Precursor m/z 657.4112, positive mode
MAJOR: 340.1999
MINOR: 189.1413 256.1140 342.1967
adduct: [2M+Na]+
formula: C18H27N3O2
fragments: 340.1999 C18H27N3NaO2+
name: 1-[1-(3-methoxyphenyl)piperidin-3-yl]-3-(3-methylcyclobutyl)urea
smiles: c1(OC)cccc(N2CCCC(NC(=O)NC3CC(C)C3)C2)c1
instrument: Bruker timsTOF Pro 2
collision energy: 60 eV
ccs: 248.4
